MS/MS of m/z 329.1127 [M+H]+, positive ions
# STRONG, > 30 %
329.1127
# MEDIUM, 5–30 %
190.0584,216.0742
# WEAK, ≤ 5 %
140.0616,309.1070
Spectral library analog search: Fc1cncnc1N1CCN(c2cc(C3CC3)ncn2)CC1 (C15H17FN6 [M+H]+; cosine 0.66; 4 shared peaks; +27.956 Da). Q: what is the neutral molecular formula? C13H12F4N6. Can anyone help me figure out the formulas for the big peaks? 216.0742 C9H9F3N3+; 190.0584 C7H7F3N3+; 140.0616 C6H7FN3+. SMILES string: Fc1cncnc1N1CCN(c2ccc(C(F)(F)F)nn2)CC1. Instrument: Orbitrap ID-X. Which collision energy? NCE 20%.
